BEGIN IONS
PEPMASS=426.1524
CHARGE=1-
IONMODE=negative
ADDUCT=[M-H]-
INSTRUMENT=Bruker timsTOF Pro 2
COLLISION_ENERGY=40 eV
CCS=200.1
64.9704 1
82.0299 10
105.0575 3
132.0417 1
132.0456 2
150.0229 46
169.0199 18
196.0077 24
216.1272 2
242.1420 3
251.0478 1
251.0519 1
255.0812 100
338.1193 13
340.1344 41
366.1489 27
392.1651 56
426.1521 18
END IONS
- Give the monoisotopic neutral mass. 427.1599
- What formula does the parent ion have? C19H28N3O4S2-
- Which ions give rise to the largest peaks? 392.1651 C19H26N3O4S-, 366.1489 C17H24N3O4S-, 340.1344 C15H22N3O4S-, 255.0812 C11H15N2O3S-, 150.0229 C4H8NO3S-
- Any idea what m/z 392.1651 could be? C19H26N3O4S-
- What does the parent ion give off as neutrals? H2S (hydrogen sulfide) to 392.1651
- Formula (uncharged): C19H29N3O4S2
- RDBE: 7
- What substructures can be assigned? amide, tertiary amine, sulfonamide, thioether, benzene ring, morpholine
- Annotation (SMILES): Cc1ccc(NC(=O)CN2CCSCCC2C)cc1S(=O)(=O)N1CCOCC1
